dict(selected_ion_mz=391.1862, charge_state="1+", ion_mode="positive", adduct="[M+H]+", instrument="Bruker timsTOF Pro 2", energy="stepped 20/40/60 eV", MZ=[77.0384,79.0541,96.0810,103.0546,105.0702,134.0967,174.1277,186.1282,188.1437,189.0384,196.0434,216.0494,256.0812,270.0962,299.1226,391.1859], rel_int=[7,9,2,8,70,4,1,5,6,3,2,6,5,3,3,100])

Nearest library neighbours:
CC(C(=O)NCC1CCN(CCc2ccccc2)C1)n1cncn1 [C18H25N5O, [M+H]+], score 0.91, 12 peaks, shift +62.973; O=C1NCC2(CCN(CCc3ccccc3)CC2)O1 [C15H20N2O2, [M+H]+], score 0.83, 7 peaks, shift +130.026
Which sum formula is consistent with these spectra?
C19H21F3N6
Which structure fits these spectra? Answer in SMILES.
FC(F)(F)c1nc(NCC2CCN(CCc3ccccc3)C2)c2nc[nH]c2n1
